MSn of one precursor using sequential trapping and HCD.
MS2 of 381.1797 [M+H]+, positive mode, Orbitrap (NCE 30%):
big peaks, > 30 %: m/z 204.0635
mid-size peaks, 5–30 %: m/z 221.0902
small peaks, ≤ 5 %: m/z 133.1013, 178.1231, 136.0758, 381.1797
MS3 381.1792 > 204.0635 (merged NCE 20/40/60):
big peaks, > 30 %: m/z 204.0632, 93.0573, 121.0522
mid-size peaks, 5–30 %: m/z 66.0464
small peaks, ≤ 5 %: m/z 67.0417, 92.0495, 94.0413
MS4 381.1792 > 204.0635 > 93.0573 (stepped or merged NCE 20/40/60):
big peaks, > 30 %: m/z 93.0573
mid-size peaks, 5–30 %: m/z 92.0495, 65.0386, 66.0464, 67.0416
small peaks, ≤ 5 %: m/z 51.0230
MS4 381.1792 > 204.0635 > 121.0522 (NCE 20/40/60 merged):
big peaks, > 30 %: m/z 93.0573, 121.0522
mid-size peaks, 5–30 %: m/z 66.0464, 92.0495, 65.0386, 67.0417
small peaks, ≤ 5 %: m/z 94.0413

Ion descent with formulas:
C20H24F3N2O2+ -(C11H15NO)-> C9H9F3NO+ -(C3H2F3O)-> C6H7N+
C20H24F3N2O2+ -(C11H15NO)-> C9H9F3NO+ -(C2H2F3)-> C7H7NO+
FORMULA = C20H23F3N2O2
SMILES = CC(C)c1ccc(CC(=O)NC(C)c2ccc(OCC(F)(F)F)cn2)cc1
